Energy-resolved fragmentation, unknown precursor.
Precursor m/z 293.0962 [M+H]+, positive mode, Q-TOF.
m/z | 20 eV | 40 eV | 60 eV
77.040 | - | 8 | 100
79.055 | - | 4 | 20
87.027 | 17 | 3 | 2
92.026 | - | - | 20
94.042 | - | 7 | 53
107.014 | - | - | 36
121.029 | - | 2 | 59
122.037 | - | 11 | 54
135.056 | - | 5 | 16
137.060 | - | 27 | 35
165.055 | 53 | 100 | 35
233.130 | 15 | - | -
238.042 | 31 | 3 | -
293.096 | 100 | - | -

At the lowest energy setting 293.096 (C14H17N2O3S+) is the base peak; at the highest, 77.040 (C6H5+) is.
Assign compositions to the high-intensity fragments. 238.042 C10H10N2O3S+, 137.060 C8H9O2+, 122.037 C7H6O2+, 121.029 C7H5O2+, 94.042 C6H6O+, 92.026 C6H4O+, 87.027 C4H7S+, 79.055 C6H7+. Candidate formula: C14H16N2O3S. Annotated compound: 2-(3,4-dimethoxyphenyl)-5-[(2-methylprop-2-en-1-yl)sulfanyl]-1,3,4-oxadiazole. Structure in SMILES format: C=C(C)CSc1nnc(-c2ccc(OC)c(OC)c2)o1.
